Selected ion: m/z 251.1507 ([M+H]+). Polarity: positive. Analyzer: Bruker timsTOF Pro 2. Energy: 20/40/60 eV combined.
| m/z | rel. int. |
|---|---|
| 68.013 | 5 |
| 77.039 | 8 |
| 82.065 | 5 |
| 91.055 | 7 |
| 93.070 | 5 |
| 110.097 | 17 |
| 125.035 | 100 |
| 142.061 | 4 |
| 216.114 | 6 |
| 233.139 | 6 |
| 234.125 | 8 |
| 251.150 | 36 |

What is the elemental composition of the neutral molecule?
C12H18N4O2
Contained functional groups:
amide; primary amine; pyrazole
Connectivity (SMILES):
Cn1nc(C(=O)NC2CC(N)C23CCC3)cc1O
